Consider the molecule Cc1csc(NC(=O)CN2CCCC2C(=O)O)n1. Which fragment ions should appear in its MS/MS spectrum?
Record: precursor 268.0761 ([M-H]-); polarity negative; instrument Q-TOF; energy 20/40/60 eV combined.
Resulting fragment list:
112.009 8
113.018 100
124.052 17
126.056 21
152.083 3
154.051 16
196.055 56
224.086 9
268.077 35
CCS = 162.2
